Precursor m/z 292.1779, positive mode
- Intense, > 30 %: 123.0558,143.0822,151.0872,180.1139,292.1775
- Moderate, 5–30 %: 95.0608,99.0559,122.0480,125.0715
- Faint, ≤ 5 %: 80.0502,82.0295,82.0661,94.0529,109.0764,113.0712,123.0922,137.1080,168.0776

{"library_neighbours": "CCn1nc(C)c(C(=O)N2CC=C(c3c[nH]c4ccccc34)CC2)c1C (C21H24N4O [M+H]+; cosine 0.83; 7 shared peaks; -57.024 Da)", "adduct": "[M+H]+", "candidate_formulas": "C13H26ClN3O2 (-2.5 ppm), C14H21N5O2 (+3.8 ppm), C9H21F4N5O (+8.2 ppm), C11H22F5N3 (-9.5 ppm); 11 CHNOPSFCl formulas within 10 ppm", "formula": "C14H21N5O2", "smiles": "CCn1nc(C)c(C(=O)N2CC(N3CCNC3=O)C2)c1C", "instrument": "Bruker timsTOF Pro 2", "collision_energy": "20/40/60 eV combined"}
